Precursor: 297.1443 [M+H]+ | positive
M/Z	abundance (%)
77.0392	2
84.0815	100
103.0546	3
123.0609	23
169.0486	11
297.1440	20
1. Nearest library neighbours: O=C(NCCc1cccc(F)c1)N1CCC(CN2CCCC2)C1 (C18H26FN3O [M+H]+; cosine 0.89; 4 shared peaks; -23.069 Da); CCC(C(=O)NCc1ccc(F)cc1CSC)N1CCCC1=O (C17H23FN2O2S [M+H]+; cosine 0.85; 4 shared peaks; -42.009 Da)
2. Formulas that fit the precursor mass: C17H25ClS (+1.6 ppm), C15H24N2S2 (-3.6 ppm), C15H21FN2OS (+3.9 ppm), C12H25FN2OS2 (-7.5 ppm), C14H29ClS2 (-9.8 ppm); 31 CHNOPSFCl formulas within 10 ppm
3. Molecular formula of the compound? C15H21FN2OS
4. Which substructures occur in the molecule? amide, secondary amine, thioether, benzene ring, piperidine, aryl fluoride
5. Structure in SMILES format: CSCc1cc(F)ccc1CNC(=O)C1CCCCN1
6. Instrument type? Bruker timsTOF Pro 2
7. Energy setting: stepped 20/40/60 eV
